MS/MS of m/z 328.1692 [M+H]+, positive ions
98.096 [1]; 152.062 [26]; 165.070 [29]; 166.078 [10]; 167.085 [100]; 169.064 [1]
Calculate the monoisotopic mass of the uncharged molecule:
327.1623
Candidate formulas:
C15H25N3O3S (+0.8 ppm), C23H21NO (-1.2 ppm), C12H23F2N3O5 (+4.1 ppm), C13H30NO4PS (-4.3 ppm), C20H22FNO2 (-4.7 ppm); 18 CHNOPSFCl formulas within 5 ppm
Give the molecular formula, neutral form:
C23H21NO
Identify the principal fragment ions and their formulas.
167.085 C13H11+, 166.078 C13H10+, 165.070 C13H9+
Name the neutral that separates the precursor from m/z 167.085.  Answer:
C10H11NO
Canonical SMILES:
O=C(NC(c1ccccc1)c1ccccc1)C1CC1c1ccccc1
Instrument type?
Orbitrap ID-X
CE:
NCE 60
